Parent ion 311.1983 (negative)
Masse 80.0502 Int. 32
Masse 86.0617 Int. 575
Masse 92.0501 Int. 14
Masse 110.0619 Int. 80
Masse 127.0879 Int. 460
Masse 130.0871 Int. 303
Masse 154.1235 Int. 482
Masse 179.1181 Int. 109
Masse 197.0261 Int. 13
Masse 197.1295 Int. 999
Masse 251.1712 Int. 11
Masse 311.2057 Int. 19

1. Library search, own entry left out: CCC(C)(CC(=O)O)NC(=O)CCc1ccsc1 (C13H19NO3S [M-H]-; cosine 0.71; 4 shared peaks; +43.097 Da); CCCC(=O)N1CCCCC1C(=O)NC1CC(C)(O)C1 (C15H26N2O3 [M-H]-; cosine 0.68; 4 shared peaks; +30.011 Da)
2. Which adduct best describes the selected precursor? [M-H]-
3. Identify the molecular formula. C16H28N2O4
4. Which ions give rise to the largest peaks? 197.1295 C10H17N2O2-; 154.1235 C9H16NO-; 130.0871 C6H12NO2-; 127.0879 C6H11N2O-; 86.0617 C4H8NO-
5. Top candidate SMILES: CCC(C)(CC(=O)O)NC(=O)C1CCN(C(=O)C(C)C)CC1
6. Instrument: Bruker timsTOF Pro 2
7. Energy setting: 40 eV
8. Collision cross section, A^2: 184.3
